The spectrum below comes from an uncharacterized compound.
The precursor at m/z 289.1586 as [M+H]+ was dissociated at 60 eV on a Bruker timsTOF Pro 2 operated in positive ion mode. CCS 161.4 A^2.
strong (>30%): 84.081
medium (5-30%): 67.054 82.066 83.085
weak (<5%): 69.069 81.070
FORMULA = C13H24N2O3S
SMILES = CC(C)(CC(=O)N1CCCC(S(N)(=O)=O)C1)C1CC1
